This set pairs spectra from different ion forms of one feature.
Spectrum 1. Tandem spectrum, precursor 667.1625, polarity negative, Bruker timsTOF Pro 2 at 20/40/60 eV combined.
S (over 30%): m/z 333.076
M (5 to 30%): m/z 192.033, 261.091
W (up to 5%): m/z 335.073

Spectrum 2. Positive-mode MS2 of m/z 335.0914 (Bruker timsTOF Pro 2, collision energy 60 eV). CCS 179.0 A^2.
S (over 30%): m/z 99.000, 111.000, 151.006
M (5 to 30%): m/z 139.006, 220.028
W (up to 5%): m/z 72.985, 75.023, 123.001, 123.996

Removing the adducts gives 334.0849 from 667.1625 as [2M-H]-, 334.0841 from 335.0914 as [M+H]+.
Elemental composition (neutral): C15H15ClN4O3. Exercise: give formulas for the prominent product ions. from the [2M-H]- precursor, 333.076 C15H14ClN4O3-, 261.091 C13H14ClN4-, 192.033 C9H7ClN3-. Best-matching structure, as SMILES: OC(=O)CN(C(=O)c1nc(C)n(-c2ccc(Cl)cc2)n1)C1CC1.
